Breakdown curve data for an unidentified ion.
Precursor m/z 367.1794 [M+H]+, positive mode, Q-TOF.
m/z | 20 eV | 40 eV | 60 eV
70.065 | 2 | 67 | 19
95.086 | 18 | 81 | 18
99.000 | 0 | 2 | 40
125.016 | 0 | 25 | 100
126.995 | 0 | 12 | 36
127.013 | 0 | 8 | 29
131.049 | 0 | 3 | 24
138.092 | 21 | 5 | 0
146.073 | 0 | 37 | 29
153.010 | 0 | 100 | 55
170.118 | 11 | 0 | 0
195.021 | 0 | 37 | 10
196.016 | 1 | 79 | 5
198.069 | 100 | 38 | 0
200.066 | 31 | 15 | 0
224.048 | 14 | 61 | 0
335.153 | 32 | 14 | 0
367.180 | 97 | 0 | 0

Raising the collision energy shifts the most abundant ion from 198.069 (C10H13ClNO+) to 125.016 (C7H6Cl+).
Major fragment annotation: 335.153 C18H24ClN2O2+; 224.048 C11H11ClNO2+; 198.069 C10H13ClNO+; 196.016 C9H7ClNO2+; 195.021 C10H8ClO2+; 170.118 C9H16NO2+; 153.010 C8H6ClO+; 138.092 C8H12NO+. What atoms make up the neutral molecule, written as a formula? C19H27ClN2O3. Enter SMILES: O=C(NCC1(CCOC)CCC1)N1CCC(Oc2ccccc2Cl)C1.
